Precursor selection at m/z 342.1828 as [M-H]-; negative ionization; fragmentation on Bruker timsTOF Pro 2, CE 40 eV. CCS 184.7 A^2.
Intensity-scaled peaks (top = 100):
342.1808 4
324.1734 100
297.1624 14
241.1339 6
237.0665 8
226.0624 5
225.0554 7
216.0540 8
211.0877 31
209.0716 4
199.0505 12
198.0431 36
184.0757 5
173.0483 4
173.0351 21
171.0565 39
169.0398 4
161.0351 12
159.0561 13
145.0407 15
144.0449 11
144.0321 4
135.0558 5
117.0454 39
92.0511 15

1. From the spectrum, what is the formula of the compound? C19H25N3O3
2. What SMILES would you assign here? CCC(CC)N(C(=O)CC1NC(=O)c2ccccc2NC1=O)C1CC1
